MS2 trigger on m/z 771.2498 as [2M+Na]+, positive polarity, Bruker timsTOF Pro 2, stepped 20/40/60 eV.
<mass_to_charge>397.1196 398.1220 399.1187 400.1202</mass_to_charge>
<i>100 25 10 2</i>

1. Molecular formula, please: C19H22N2O4S
2. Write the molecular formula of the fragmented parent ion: C38H44N4NaO8S2+
